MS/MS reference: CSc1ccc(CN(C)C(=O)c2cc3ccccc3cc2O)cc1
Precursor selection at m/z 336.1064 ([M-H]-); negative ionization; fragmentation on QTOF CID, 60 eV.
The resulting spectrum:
# major
114.0480 [C9H6-]; 134.0071; 136.0227; 143.0506 [C10H7O-]; 150.0385 [C8H8NS-]; 288.0494 [C18H10NOS-]
# moderate
109.0116 [C6H5S-]
# minor
142.0411 [C10H6O-]
CCS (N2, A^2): 186.9
